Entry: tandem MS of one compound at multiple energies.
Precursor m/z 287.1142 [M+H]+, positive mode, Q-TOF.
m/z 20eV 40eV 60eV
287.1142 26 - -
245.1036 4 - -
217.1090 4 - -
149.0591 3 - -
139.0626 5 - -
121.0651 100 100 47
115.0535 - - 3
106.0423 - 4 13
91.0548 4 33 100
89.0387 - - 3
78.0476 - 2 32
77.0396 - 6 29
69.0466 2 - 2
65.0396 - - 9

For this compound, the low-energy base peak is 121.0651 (C8H9O+) and the high-energy base peak is 91.0548 (C7H7+).
fragments	121.0651 C8H9O+; 91.0548 C7H7+; 78.0476 C6H6+; 77.0396 C6H5+
formula	C14H14N4O3
smiles	c1(C)nc(Cc2noc(Cc3cccc(OC)c3)n2)no1
